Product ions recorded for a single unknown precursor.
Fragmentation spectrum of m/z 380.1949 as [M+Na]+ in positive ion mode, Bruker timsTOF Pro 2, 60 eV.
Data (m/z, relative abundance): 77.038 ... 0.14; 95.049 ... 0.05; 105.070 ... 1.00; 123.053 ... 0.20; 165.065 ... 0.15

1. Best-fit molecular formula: C20H27N3O3
2. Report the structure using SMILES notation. Cc1ccc(Cn2nc(C)c(C(=O)NCCC(=O)OC(C)C)c2C)cc1
3. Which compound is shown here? propan-2-yl 3-({3,5-dimethyl-1-[(4-methylphenyl)methyl]-1H-pyrazol-4-yl}formamido)propanoate
